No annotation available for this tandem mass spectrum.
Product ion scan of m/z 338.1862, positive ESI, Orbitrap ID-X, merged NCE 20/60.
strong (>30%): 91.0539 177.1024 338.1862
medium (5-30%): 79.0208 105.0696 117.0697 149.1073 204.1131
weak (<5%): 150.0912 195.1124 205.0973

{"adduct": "[M+H-H2O]+", "neutral_mass": "355.1896", "precursor_ion": "C20H24N3O2+", "fragments": "177.1024 C10H13N2O+; 117.0697 C9H9+; 91.0539 C7H7+", "formula": "C20H25N3O3", "rdbe": "10", "groups": "amide, alcohol, benzene ring", "smiles": "O=C(Cn1nc2c(cc1=O)CCCCC2)NC(CO)Cc1ccccc1"}
